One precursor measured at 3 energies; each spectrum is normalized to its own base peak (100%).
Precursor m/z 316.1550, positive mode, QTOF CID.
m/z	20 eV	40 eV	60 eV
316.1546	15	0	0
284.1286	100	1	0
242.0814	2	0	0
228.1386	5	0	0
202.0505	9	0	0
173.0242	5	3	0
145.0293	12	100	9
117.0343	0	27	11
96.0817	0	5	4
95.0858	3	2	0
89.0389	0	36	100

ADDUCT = [M+H]+
FRAGMENTS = 284.1286 C17H18NO3+; 145.0293 C9H5O2+; 117.0343 C8H5O+
FORMULA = C18H21NO4
SMILES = c12ccccc1c(=O)oc(C(=O)N1CCC(OC)C(C)(C)C1)c2
